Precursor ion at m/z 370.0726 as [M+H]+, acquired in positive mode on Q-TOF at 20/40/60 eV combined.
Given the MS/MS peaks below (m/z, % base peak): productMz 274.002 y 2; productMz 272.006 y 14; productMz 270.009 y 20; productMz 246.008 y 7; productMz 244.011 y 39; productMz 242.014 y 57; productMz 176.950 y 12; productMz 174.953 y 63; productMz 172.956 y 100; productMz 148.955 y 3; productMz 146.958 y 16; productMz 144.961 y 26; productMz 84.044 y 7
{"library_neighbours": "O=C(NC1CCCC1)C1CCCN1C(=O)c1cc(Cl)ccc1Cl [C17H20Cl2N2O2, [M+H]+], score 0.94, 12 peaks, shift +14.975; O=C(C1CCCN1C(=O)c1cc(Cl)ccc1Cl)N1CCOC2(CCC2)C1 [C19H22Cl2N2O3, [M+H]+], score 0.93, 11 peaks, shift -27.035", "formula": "C16H17Cl2N3O3", "groups": "amide, lactam, benzene ring, pyrrolidine, aryl chloride", "smiles": "C1CC(C(=O)NC2CNC(=O)C2)N(C(=O)c2cc(Cl)cc(Cl)c2)C1"}
